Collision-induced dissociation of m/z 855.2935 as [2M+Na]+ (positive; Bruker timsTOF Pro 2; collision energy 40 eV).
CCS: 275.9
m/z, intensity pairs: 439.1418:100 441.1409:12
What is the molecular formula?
C20H24N4O4S
